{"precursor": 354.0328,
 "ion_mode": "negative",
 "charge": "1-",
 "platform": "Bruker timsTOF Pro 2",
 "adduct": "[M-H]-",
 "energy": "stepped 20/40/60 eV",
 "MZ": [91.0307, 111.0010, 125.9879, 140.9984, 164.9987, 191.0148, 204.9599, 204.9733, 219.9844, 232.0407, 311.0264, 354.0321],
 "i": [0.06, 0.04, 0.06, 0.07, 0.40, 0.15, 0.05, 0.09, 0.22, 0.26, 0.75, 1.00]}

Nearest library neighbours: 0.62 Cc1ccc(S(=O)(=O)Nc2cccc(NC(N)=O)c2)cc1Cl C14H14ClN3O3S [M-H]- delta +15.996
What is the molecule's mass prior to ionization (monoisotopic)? 355.0394
Which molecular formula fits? C14H14ClN3O4S
Write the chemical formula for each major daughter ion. 311.0264 C13H12ClN2O3S-; 219.9844 C7H7ClNO3S-; 204.9733 C7H6ClO3S-
Structure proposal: COc1ccc(S(=O)(=O)Nc2cccc(NC(N)=O)c2)cc1Cl
